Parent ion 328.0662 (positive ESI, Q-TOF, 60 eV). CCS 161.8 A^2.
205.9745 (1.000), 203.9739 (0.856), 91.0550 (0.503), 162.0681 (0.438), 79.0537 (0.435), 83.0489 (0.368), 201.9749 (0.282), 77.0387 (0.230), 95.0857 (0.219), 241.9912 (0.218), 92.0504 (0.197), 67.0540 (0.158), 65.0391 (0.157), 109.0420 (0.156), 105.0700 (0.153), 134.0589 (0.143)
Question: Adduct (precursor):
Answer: [M+H]+
Question: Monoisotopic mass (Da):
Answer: 327.0582
Question: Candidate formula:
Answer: C13H18BrN3O2
Question: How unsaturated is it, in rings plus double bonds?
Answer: 6
Question: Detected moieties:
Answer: aryl bromide
Question: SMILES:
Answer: Cn1ncc(NC2C3CCOC3C2(C)C)c(Br)c1=O
